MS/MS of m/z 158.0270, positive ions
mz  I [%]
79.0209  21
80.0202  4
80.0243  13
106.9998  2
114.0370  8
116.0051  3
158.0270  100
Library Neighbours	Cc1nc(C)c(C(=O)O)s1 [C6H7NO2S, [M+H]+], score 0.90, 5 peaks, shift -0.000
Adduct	[M+H]+
Candidate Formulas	C6H7NO2S (-0.2 ppm), C4HF2N5 (-1.8 ppm)
Formula	C6H7NO2S
Neutral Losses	CO2 (carbon dioxide) to 114.0370
Smiles	CCc1ncsc1C(=O)O
Instrument	Orbitrap ID-X
Collision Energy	NCE 20
